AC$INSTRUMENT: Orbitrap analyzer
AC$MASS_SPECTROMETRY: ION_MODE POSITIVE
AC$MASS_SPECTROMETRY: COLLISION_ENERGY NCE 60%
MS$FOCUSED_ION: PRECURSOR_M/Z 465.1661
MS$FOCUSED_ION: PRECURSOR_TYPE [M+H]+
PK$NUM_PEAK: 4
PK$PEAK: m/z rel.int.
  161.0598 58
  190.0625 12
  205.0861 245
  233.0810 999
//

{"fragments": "233.0810 C13H13O4+; 205.0861 C12H13O3+; 161.0598 C10H9O2+", "formula": "C25H24N2O7", "smiles": "COc1cc2oc(=O)c(CC(=O)NC(Cc3c[nH]c4ccccc34)C(=O)O)c(C)c2cc1OC"}
